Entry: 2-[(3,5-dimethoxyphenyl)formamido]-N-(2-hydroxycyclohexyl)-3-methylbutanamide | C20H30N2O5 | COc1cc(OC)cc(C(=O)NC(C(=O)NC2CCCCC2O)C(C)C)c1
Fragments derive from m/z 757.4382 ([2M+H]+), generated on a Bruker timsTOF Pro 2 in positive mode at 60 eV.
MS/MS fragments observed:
81.0704 5 C6H9+
98.0966 36 C6H12N+
116.1075 97 C6H14NO+
165.0550 100 C9H9O3+
193.1214 3
236.1280 79 C13H18NO3+
264.1242 18 C14H18NO4+
